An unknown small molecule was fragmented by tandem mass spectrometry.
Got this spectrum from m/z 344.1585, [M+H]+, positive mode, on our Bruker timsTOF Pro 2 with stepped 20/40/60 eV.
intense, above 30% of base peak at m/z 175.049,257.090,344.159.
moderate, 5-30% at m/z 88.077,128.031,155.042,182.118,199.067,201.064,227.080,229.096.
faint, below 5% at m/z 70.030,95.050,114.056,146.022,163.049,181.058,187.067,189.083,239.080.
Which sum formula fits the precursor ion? C16H21F3N3O2+. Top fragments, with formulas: 257.090 C12H12F3N2O+; 229.096 C11H12F3N2+; 175.049 C7H6F3N2+. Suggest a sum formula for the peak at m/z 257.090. C12H12F3N2O+. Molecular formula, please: C16H20F3N3O2. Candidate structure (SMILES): C1CN(c2ncccc2C(F)(F)F)CCC1C(=O)N1CCOCC1.
